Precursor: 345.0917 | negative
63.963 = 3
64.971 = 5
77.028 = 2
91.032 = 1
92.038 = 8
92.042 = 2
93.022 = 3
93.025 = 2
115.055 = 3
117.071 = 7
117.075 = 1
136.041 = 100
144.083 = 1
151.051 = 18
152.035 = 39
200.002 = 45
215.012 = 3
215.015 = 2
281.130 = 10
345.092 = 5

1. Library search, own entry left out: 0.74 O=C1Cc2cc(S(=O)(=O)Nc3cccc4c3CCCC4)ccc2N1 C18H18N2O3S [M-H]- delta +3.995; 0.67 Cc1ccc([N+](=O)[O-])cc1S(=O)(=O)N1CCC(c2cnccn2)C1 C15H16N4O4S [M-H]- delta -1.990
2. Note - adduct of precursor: [M-H]-
3. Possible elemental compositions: C17H18N2O4S (+0.7 ppm), C10H15F5N6S (-2.7 ppm), C15H21ClFN2O2P (-6.8 ppm), C17H15FN2O5 (+7.2 ppm), C10H18F3N4O4P (-8.1 ppm); 92 CHNOPSFCl formulas within 10 ppm
4. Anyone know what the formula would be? C17H18N2O4S
5. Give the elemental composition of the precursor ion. C17H17N2O4S-
6. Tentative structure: COC(=O)c1ccc(S(=O)(=O)NCC2(c3ccccc3)CC2)cn1
7. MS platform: Bruker timsTOF Pro 2
8. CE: 40 eV
9. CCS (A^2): 186.4
